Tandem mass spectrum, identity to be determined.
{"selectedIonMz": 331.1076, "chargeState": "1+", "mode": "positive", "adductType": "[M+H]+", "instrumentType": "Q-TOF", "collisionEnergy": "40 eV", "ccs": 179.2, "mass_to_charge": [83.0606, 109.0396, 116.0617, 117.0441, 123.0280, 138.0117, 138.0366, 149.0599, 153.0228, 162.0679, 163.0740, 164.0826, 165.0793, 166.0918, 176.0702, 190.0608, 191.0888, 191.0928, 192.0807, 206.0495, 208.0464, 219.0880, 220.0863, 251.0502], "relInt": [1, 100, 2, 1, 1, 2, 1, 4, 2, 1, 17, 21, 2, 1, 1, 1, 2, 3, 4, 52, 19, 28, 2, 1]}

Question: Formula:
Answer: C15H15ClN6O
Question: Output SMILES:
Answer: Cn1nccc1C(=O)NCCc1nc(-c2ccc(Cl)cc2)n[nH]1
